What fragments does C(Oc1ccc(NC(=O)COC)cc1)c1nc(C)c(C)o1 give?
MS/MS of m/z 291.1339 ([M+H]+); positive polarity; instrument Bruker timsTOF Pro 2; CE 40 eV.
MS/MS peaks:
68.050, 48 <C4H6N+>
69.034, 80
82.065, 29 <C5H8N+>
110.061, 999 <C6H8NO+>
111.068, 548 <C6H9NO+>
122.060, 29 <C7H8NO+>
